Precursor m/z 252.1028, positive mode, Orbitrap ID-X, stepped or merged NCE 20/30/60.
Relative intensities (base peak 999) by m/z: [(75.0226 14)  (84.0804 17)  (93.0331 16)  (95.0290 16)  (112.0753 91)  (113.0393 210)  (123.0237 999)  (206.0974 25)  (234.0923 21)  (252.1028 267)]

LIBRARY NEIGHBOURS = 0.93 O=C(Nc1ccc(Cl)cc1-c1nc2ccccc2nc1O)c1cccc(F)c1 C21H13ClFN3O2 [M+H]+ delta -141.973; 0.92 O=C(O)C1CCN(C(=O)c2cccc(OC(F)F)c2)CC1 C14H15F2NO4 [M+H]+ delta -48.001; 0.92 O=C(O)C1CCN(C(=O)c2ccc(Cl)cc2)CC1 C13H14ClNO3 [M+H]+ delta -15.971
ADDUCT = [M+H]+
CANDIDATE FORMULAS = C10H19Cl2N3 (-0.3 ppm), C13H14FNO3 (-1.0 ppm), C8H15ClFN5O (+2.4 ppm), C7H15FN5O2P (+3.1 ppm), C16H13NO2 (+3.6 ppm); 9 CHNOPSFCl formulas within 5 ppm
FORMULA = C13H14FNO3
FRAGMENTS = 123.0237 C7H4FO+; 112.0753 C6H10NO+
SMILES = O=C(O)C1CCN(C(=O)c2ccc(F)cc2)CC1
